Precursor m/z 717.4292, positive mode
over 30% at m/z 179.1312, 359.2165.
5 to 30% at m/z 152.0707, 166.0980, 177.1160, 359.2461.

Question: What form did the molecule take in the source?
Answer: [2M+H]+
Question: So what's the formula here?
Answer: C18H26N6O2
Question: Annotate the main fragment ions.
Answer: 152.0707 C8H10NO2+
Question: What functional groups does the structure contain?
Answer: amide; tertiary amine; pyrrolidine
Question: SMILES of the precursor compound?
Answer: CCCc1onc(C)c1C(=O)N1CC2(CN(C)CC2c2nnc(C)[nH]2)C1
Question: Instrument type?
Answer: Bruker timsTOF Pro 2
Question: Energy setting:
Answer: 60 eV
Question: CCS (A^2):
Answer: 259.7
